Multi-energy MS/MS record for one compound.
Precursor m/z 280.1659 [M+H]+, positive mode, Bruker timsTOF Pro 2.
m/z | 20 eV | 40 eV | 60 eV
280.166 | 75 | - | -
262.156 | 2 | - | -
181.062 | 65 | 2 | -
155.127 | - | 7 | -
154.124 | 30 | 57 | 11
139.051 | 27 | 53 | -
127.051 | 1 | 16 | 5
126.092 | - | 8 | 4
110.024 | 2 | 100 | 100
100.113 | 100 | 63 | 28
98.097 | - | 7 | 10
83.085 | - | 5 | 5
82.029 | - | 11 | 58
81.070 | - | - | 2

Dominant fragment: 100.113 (C6H14N+) at low energy, 110.024 (C5H4NO2+) at high energy.
1. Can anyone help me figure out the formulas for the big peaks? 181.062 C8H9N2O3+, 154.124 C9H16NO+, 139.051 C6H7N2O2+, 127.051 C5H7N2O2+, 110.024 C5H4NO2+, 100.113 C6H14N+, 98.097 C6H12N+, 82.029 C4H4NO+
2. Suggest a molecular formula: C14H21N3O3
3. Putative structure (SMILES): Cc1cc(C(=O)NCCC(=O)N2CCCCCC2)on1
